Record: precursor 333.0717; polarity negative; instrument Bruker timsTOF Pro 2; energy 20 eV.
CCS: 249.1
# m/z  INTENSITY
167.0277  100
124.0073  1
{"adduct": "[M-H]-", "formula": "C16H15FN2O3S", "smiles": "O=C(NCC(C(=O)O)c1ccc(F)cc1)c1csc(C2CC2)n1"}
